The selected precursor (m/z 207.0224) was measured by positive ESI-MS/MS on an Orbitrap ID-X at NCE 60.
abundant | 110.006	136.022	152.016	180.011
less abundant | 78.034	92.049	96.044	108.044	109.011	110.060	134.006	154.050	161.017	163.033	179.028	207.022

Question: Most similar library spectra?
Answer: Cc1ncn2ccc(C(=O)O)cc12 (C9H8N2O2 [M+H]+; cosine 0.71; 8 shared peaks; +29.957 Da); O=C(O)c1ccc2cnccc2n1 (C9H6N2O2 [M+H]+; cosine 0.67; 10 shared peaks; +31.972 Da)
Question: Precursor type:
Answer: [M+H]+
Question: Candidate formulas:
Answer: C9H6N2O2S (+0.6 ppm), C5H9ClF2O4 (-3.0 ppm), C6H7FN2O3S (-4.9 ppm); 9 CHNOPSFCl formulas within 5 ppm
Question: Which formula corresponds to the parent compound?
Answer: C9H6N2O2S
Question: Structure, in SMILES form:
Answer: O=C(O)c1ccc(-c2cscn2)nc1
